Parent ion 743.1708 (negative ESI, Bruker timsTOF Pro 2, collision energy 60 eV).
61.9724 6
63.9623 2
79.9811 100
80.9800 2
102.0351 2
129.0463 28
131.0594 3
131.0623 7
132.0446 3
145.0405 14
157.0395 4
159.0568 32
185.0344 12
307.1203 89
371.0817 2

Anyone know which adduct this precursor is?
[2M-H]-
Which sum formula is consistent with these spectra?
C17H16N4O4S
Structure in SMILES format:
c1cc(CS(N)(=O)=O)ccc1NC(=O)Cn1ncc(=O)c2ccccc21
